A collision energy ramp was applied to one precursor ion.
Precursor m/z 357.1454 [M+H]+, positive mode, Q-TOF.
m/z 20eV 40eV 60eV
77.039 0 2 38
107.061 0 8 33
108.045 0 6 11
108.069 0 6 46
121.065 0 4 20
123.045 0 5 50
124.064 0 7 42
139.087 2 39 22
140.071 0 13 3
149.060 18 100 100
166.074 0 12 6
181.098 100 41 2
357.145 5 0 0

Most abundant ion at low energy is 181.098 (C9H13N2O2+); at high energy it is 149.060 (C9H9O2+).
Determine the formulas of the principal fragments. 181.098 C9H13N2O2+; 166.074 C8H10N2O2+; 149.060 C9H9O2+; 139.087 C7H11N2O+; 123.045 C7H7O2+; 121.065 C8H9O+; 108.069 C6H8N2+; 107.061 C6H7N2+. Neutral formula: C19H20N2O5. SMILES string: COc1ccc(NC(C)=O)cc1NC(=O)Cc1ccc2c(c1)OCCO2.
